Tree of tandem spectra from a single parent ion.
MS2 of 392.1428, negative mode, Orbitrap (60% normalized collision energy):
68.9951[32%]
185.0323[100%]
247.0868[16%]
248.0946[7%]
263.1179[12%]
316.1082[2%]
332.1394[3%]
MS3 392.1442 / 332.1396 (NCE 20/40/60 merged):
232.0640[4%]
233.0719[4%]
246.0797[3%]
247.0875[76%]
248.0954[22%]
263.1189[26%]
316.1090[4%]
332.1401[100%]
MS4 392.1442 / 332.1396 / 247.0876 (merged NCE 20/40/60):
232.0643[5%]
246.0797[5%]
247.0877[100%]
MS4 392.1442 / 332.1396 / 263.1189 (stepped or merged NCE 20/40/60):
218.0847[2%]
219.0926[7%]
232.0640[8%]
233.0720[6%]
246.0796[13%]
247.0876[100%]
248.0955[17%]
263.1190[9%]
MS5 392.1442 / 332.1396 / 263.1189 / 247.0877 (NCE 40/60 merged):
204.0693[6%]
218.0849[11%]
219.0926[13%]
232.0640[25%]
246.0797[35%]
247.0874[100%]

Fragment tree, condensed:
C22H22N3O2S-, minus C2H4S gives C20H18N3O2-, minus C4H7NO gives C16H11N2O-
C22H22N3O2S-, minus C2H4S gives C20H18N3O2-, minus C3H3NO gives C17H15N2O-, minus CH4 gives C16H11N2O-
Adduct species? [M-H]-
Predicted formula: C22H23N3O2S
Can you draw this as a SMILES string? COc1cccc(Nc2cc(C(=O)N3CCSCC3)nc3ccc(C)cc23)c1
Any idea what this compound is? N-(3-METHOXYPHENYL)-6-METHYL-2-(THIOMORPHOLINE-4-CARBONYL)QUINOLIN-4-AMINE
